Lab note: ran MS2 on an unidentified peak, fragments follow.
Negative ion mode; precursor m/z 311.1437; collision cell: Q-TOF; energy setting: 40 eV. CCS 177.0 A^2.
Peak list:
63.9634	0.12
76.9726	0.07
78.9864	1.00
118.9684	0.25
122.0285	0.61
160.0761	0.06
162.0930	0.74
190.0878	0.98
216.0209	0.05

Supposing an [M-H]- ion, M works out to 311.1437 + 1.0073 = 312.1510 Da.
There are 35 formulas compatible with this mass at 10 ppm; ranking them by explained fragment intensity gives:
C15H24N2O3S +0.7 ppm, 97%
C8H21FN8O2S +5.6 ppm, 92%
C9H25N6O2PS +4.0 ppm, 90%
C13H18F2N6O -0.1 ppm, 61%
Under C15H24N2O3S, m/z 118.9684 reads as C2HNO3S-; under C8H21FN8O2S it has no valid formula.
C15H24N2O3S explains the most fragment signal, so it is taken as the formula (+0.7 ppm, 5 rings plus double bonds).
Candidate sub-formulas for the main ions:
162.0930 C10H12NO-, loss of C5H11NO2S
160.0761 C10H10NO-, loss of C5H13NO2S
122.0285 C3H8NO2S-, loss of C12H15NO
118.9684 C2HNO3S-, loss of C13H22N
78.9864 CH3O2S-, loss of C14H20N2O
63.9634 O2S-, loss of C15H23N2O
Interpreted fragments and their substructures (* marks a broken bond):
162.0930 *C(=O)NC(C)c1ccc(C)cc1
160.0761 *C(=O)NC(C)c1ccc(C)cc1
118.9684 *NC(=O)CS(*)(=O)=O
78.9864 *CS(*)(=O)=O
All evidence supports C15H24N2O3S with the connectivity CCN(CC)S(=O)(=O)CC(=O)NC(C)c1ccc(C)cc1.
Stereochemistry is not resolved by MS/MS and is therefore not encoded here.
